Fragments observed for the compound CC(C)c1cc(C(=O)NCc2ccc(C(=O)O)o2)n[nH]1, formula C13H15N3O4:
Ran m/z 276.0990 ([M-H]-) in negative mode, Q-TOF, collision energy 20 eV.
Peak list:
strong (>30%): 81.0450 109.0754 [C6H9N2-] 232.1005 232.1091 [C12H14N3O2-]
